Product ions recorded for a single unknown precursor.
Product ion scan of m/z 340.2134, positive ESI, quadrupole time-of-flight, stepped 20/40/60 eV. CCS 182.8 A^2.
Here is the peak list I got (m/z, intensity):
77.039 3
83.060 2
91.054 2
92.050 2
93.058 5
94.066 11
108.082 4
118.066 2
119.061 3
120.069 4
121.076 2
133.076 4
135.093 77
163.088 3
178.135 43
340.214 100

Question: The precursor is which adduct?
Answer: [M+H]+
Question: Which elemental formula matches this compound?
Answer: C19H25N5O
Question: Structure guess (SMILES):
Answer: Cc1ccncc1N1CCN(C(=O)C2CCc3cnn(C)c3C2)CC1
